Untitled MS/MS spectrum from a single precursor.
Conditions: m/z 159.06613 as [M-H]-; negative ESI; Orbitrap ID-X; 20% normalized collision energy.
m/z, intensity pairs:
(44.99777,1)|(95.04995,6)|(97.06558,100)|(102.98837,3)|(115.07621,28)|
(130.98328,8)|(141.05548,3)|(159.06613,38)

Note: [M-H]- assumed; M = 159.06613 + 1.0073 = 160.0734 Da.
Exactly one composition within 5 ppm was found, C7H12O4, at -1.0 ppm and RDBE 2.
My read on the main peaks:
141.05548 C7H9O3-, loss of water (H2O)
115.07621 C6H11O2-, loss of carbon dioxide (CO2)
97.06558 C6H9O-, loss of CH2O3
95.04995 C6H7O-, loss of CH4O3
Which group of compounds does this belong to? Fatty acids and conjugates
From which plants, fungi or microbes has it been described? Caenorhabditis elegans
The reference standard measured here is pimelic acid, C7H12O4, O=C(O)CCCCCC(=O)O.
